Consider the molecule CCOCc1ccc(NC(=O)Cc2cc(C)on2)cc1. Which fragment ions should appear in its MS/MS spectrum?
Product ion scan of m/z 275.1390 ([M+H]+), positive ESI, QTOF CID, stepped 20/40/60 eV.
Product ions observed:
> 96.0451:22
> 106.0658:100
> 123.0438:21
> 152.1078:12
> 173.0842:15
> 229.0971:47
> 257.1289:17
> 275.1404:66
